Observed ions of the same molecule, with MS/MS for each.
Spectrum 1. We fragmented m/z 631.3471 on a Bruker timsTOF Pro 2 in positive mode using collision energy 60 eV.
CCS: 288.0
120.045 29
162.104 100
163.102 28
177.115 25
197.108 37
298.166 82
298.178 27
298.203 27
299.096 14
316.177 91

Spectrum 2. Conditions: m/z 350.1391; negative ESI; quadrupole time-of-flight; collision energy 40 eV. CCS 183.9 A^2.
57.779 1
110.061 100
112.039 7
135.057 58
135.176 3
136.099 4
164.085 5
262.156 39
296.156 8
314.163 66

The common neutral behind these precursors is 315.1699 from 631.3471 as [2M+H]+, 315.1697 from 350.1391 as [M+Cl]-.
FORMULA: C16H21N5O2
FRAGMENTS: from the [M+Cl]- precursor, 314.163 C16H20N5O2-; 136.099 C8H12N2-; 135.057 C7H7N2O-; 110.061 C6H8NO-
SMILES: Cc1ccc(C(=O)NCC2CC(c3nncn3C)CC2O)cn1
